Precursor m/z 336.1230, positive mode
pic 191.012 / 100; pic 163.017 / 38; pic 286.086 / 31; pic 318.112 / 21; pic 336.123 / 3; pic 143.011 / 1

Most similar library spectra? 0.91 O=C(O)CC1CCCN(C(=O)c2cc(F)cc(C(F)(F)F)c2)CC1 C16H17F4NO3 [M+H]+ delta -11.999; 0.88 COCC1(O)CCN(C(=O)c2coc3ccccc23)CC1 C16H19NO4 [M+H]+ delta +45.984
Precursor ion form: [M+H]+
Candidate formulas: C15H17F4NO3 (+3.8 ppm), C18H22FNS2 (-6.1 ppm), C11H24F2NO4PS (+7.6 ppm), C15H23F2NOS2 (-9.5 ppm), C8H23ClN5O5P (+9.5 ppm); 68 CHNOPSFCl formulas within 10 ppm
Formula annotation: C15H17F4NO3
Top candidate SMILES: COCC1(O)CCN(C(=O)c2cc(C(F)(F)F)ccc2F)CC1
Instrument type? Bruker timsTOF Pro 2
Collision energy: 20/40/60 eV combined
